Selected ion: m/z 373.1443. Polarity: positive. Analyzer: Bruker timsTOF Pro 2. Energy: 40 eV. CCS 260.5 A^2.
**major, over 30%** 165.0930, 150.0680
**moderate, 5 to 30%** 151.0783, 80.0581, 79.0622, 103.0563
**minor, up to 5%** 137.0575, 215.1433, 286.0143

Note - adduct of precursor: [M+H]+. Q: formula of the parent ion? C16H25N2O6S+. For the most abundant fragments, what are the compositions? 150.0680 C9H10O2+. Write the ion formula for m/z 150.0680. C9H10O2+. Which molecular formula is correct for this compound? C16H24N2O6S. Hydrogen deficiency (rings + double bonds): 6. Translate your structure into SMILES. COc1ccc(CCNS(=O)(=O)N2CCC(C(=O)O)CC2)c(OC)c1.
